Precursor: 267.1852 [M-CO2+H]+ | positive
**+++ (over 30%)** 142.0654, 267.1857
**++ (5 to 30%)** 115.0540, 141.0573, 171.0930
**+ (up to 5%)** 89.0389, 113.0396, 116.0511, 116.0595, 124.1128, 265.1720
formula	C19H22N2O2
precursor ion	C18H23N2+
groups	carboxylic acid, tertiary amine, benzene ring, pyridine, pyrrolidine
smiles	O=C(O)C1CC2CCCCC2N1Cc1cccc2cccnc12
name	1-[(quinolin-8-yl)methyl]-octahydro-1H-indole-2-carboxylic acid
instrument	Bruker timsTOF Pro 2
collision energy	20/40/60 eV combined
ccs	159.4
